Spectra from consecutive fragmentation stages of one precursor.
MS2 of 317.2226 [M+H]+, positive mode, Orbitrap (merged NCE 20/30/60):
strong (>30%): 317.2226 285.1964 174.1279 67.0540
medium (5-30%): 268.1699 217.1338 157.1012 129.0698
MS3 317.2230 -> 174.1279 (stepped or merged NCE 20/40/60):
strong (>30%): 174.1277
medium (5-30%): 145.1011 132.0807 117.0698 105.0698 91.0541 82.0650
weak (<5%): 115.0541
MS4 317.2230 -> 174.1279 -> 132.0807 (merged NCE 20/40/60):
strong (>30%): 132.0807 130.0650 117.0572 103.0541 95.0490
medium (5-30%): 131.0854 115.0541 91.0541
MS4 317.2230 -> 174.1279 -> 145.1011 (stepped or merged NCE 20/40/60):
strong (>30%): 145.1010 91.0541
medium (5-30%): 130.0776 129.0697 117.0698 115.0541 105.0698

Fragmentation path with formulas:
C19H29N2O2+ -(C7H13NO2)-> C12H16N+ -(C3H6)-> C9H10N+
C19H29N2O2+ -(C7H13NO2)-> C12H16N+ -(CH3N)-> C11H13+
formula	C19H28N2O2
smiles	COC1CCCC1C(=O)N1CCC(CN)(c2ccccc2)CC1
